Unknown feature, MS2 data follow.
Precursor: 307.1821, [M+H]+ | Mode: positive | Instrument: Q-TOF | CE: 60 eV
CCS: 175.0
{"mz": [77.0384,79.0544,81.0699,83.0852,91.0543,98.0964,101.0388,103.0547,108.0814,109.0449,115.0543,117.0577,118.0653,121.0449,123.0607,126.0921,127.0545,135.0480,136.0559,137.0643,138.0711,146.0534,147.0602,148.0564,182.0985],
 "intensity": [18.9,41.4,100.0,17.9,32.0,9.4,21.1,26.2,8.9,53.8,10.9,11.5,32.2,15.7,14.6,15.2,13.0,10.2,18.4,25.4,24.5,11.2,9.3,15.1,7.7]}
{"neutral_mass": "306.1744", "precursor_ion": "C17H24FN2O2+", "fragments": "118.0653 C8H8N+, 109.0449 C7H6F+, 91.0543 C7H7+, 81.0699 C6H9+, 79.0544 C6H7+", "diagnostic_ions": "109.0449 = fluorobenzyl, 91.0543 = benzyl/tropylium, 77.0384 = phenyl", "formula": "C17H23FN2O2", "rdbe": "7", "groups": "amide; primary amine; benzene ring; morpholine; aryl fluoride", "smiles": "c1cccc(C2CN(C(=O)C3CCCC(N)C3)CCO2)c1F"}
